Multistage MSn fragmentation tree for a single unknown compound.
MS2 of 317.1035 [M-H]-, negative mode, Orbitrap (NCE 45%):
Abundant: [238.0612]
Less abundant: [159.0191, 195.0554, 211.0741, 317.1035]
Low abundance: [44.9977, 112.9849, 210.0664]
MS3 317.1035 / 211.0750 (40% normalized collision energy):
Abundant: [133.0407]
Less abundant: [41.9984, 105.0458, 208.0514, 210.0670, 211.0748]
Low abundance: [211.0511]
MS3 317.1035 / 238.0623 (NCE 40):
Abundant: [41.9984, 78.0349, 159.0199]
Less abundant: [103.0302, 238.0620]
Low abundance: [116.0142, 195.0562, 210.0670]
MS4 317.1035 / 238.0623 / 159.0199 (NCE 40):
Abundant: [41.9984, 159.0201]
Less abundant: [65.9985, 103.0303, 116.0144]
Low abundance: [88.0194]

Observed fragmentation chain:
C18H13N4O2-, minus C6H4NO gives C12H9N3O-
C18H13N4O2-, minus C5H5N gives C13H8N3O2-, minus C5H5N gives C8H3N2O2-
{"formula": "C18H14N4O2", "smiles": "O=C(Nc1ccccc1NC(=O)c1ccncc1)c1ccncc1"}
